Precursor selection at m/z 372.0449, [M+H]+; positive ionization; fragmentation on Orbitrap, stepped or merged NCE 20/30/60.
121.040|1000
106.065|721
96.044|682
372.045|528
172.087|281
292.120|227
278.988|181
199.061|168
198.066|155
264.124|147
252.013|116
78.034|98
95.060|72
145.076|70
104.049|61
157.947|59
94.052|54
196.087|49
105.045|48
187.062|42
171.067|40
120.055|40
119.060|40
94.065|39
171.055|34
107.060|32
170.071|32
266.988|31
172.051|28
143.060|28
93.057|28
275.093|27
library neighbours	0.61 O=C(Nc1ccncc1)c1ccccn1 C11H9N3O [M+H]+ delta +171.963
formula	C16H14BrN5O
smiles	O=c1c(Br)c(NCCc2ccccn2)cnn1-c1ccccn1
